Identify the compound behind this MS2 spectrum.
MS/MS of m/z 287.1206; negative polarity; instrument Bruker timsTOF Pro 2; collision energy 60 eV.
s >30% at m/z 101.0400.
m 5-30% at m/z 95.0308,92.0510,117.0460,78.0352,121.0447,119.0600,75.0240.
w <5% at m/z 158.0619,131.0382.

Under [M-H]-, neutral M equals 287.1206 + 1.0073 = 288.1279 Da.
Formula: C16H17FN2O2, +1.6 ppm, RDBE 9 (one of 26 candidates at 10 ppm).
Consistent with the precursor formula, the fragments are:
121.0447 C8H6F-, loss of C8H10N2O2
119.0600 C7H7N2-, loss of C9H9FO2
117.0460 C7H5N2-, loss of C9H11FO2
101.0400 C8H5-, loss of C8H11FN2O2
95.0308 C6H4F-, loss of C10H12N2O2
92.0510 C6H6N-, loss of C10H10FNO2
78.0352 C5H4N-, loss of C11H12FNO2
Portions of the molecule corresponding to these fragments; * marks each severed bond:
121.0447 *CCc1ccc(F)cc1
119.0600 *c1cccnc1CN(*)C
117.0460 *c1cccnc1CN(*)C
101.0400 *CCc1ccc(*)cc1
Matched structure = 2-({[2-(4-fluorophenyl)ethyl](methyl)amino}methyl)pyridine-3-carboxylic acid, C16H17FN2O2, CN(CCc1ccc(F)cc1)Cc1ncccc1C(=O)O
